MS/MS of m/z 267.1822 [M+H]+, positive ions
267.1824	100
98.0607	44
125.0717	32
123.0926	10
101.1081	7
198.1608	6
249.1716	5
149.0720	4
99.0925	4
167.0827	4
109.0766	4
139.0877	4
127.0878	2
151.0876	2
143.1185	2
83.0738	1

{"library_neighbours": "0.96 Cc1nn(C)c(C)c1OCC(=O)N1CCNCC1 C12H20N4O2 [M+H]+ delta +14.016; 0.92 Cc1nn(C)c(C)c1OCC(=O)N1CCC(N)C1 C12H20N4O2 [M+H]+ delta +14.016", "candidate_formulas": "C13H22N4O2 (+2.4 ppm), C11H27N2O3P (-3.8 ppm), C12H26O6 (+7.5 ppm); 6 CHNOPSFCl formulas within 10 ppm", "formula": "C13H22N4O2", "fragments": "125.0717 C6H9N2O+, 123.0926 C7H11N2+, 98.0607 C5H8NO+", "name": "1-(2-methylpiperazin-1-yl)-2-[(1,3,5-trimethyl-1H-pyrazol-4-yl)oxy]ethan-1-one", "smiles": "Cc1nn(C)c(C)c1OCC(=O)N1CCNCC1C", "instrument": "Bruker timsTOF Pro 2", "collision_energy": "20 eV", "ccs": "166.0"}
